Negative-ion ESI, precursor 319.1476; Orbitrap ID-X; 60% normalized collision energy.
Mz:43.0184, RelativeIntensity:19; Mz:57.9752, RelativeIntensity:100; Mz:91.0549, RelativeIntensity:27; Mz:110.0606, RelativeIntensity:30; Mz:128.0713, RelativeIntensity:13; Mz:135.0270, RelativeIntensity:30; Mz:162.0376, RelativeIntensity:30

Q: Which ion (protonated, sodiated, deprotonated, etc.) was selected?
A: [M-H]-
Q: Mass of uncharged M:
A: 320.1558
Q: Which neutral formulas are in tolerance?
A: C12H25ClN6S (-0.4 ppm), C9H23ClF2N6O2 (+3.0 ppm), C17H24N2O2S (-3.0 ppm); 17 CHNOPSFCl formulas within 5 ppm
Q: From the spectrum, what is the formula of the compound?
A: C17H24N2O2S
Q: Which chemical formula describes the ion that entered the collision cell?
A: C17H23N2O2S-
Q: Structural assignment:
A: N(CCc1ccccc1)C(=S)N1CCC(C(=O)OCC)CC1
Q: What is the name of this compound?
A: ethyl 1-[(2-phenylethyl)carbamothioyl]piperidine-4-carboxylate
